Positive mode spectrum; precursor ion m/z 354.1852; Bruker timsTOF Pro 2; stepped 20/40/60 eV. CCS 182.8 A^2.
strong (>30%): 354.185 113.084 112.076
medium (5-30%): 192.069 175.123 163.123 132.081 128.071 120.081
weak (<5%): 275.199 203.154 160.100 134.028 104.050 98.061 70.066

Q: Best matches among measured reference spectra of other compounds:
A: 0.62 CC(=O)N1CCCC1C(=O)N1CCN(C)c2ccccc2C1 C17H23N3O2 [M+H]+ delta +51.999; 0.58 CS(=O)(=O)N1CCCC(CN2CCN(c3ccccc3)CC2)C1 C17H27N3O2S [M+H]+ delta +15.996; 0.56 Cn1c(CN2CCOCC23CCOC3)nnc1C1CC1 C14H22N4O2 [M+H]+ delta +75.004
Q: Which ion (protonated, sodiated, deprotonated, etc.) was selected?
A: [M+H]+
Q: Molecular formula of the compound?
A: C17H27N3O3S
Q: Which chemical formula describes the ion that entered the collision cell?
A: C17H28N3O3S+
Q: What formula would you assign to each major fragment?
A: 192.069 C7H14NO3S+; 175.123 C11H15N2+; 163.123 C10H15N2+; 134.028 C4H8NO2S+; 132.081 C9H10N+; 120.081 C8H10N+; 113.084 C6H11NO+; 112.076 C6H10NO+
Q: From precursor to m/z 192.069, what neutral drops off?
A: C10H14N2
Q: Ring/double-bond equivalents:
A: 6
Q: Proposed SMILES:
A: C1CN(CC(C)NC(=O)C(C)S(C)(=O)=O)CCN1c1ccccc1
